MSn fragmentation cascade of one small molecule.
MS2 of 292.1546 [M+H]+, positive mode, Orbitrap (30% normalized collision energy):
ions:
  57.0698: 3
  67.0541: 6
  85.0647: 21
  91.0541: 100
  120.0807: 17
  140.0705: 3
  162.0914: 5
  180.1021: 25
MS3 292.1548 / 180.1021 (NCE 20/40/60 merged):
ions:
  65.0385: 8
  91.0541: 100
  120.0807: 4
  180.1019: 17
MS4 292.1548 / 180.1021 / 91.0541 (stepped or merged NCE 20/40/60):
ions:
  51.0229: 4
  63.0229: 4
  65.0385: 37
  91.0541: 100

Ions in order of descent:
C16H22NO4+, minus C6H8O2 gives C10H14NO2+, minus C3H7NO2 gives C7H7+
Question: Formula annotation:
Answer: C16H21NO4
Question: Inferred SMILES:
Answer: O=C(O)CCN(Cc1ccccc1)C(=O)C1CCOCC1
